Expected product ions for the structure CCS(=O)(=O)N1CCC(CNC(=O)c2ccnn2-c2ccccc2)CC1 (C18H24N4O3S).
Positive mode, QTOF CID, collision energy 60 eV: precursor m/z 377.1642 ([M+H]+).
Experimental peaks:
(77.039 7) C6H5+;
(89.039 14);
(96.081 5) C6H10N+;
(98.098 6) C6H12N+;
(116.050 52);
(118.066 7);
(128.050 6) C9H6N+;
(130.029 9);
(142.053 15);
(143.061 13) C9H7N2+;
(144.045 15);
(144.068 9) C9H8N2+;
(145.041 13) C5H9N2OS+;
(145.077 14) C9H9N2+;
(153.045 7) C10H5N2+;
(171.056 100) C10H7N2O+
CCS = 184.0
